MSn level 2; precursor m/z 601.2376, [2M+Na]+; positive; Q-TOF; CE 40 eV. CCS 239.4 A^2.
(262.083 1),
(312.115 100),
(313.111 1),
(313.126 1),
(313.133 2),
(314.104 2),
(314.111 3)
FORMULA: C15H19N3OS
FRAGMENTS: 312.115 C15H19N3NaOS+
RDBE: 8
